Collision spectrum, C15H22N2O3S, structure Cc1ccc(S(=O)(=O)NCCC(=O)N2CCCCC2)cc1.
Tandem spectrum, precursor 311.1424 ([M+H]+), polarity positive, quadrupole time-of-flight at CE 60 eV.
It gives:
65.0387   6
69.0698   4
77.0385   2
84.0807   3
86.0965   26
91.0542   100
112.0757   3
139.0215   3
Collision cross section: 172.1
